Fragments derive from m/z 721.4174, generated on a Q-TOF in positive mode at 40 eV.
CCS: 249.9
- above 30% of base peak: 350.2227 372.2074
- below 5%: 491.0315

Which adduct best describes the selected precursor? [2M+Na]+
Top-ranked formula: C22H27N3O
